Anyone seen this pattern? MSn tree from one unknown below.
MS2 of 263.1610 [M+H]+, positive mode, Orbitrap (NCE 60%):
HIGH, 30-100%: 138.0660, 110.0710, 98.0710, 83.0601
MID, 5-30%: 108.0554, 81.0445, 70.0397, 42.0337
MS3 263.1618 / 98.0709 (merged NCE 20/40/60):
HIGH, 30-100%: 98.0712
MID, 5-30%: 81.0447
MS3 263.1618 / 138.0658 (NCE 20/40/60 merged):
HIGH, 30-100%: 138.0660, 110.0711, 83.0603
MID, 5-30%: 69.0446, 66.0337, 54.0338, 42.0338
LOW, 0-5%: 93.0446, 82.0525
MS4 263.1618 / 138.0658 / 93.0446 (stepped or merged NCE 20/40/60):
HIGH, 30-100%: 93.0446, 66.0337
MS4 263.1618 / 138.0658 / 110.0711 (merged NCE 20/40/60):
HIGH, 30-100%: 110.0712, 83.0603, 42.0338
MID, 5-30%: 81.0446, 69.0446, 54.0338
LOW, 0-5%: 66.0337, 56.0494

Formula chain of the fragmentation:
C12H19N6O+, minus C8H11N3O gives C4H8N3+
C12H19N6O+, minus C6H11N3 gives C6H8N3O+, minus CH3NO gives C5H5N2+
C12H19N6O+, minus C6H11N3 gives C6H8N3O+, minus CO gives C5H8N3+
{"formula": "C12H18N6O", "name": "N-(1-tert-butyl-3-methyl-1H-pyrazol-5-yl)-2-(1H-1,2,4-triazol-1-yl)acetamide", "smiles": "Cc1cc(NC(=O)Cn2cncn2)n(C(C)(C)C)n1"}
